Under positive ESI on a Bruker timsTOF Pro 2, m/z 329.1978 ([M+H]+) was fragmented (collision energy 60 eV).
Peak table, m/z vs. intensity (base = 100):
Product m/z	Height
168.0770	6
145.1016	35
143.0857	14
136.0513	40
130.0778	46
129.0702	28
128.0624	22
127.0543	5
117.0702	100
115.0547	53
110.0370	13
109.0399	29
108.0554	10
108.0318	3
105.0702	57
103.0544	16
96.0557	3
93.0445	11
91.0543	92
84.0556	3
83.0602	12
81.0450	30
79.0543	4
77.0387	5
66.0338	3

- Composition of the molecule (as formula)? C18H24N4O2
- Can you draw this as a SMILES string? n1cc(NC(=O)NCC2CCCc3ccccc32)cn1CCOC
